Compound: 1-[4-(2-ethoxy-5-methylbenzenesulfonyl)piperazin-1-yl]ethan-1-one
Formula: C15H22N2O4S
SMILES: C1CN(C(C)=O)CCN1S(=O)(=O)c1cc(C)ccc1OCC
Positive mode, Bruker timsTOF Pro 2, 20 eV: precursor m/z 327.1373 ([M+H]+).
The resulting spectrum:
- dominant: 285.1269
- intermediate: 149.0385 / 155.0172 / 327.1378
- minor: 85.0765 / 127.0872 / 199.0428
Ion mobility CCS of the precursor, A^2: 173.5
